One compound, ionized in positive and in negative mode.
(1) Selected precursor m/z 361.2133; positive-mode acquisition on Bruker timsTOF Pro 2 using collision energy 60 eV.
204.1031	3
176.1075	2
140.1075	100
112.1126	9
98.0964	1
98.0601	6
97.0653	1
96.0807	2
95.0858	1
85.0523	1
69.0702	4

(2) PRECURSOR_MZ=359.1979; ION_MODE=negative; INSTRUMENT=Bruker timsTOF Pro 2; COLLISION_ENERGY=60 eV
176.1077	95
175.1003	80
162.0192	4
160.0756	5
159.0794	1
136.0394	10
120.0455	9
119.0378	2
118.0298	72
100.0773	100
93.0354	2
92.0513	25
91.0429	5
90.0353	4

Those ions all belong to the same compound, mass 360.2060 from 361.2133 as [M+H]+; 360.2052 from 359.1979 as [M-H]-.
Which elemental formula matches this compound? C20H28N2O4. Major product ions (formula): from the [M-H]- precursor, 176.1077 C11H14NO-, 175.1003 C11H13NO-, 118.0298 C7H4NO-, 100.0773 C5H10NO-, 92.0513 C6H6N-. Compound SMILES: CC(C)(C)C(=O)Nc1cccc(C(=O)OCCN2CCCCCC2=O)c1.
